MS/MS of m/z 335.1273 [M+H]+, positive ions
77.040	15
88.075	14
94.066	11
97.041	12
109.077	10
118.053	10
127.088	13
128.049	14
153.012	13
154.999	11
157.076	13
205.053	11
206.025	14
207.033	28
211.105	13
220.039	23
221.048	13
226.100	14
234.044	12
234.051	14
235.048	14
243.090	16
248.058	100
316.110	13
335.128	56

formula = C16H19ClN4O2
fragments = 248.058 C12H11ClN3O+, 207.033 C10H8ClN2O+, 127.088 C6H11N2O+, 88.075 C4H10NO+, 77.040 C6H5+
smiles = O=c1c(Cl)c(N2CCN(CCO)CC2)cnn1-c1ccccc1
instrument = Bruker timsTOF Pro 2
collision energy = 40 eV
ccs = 177.9
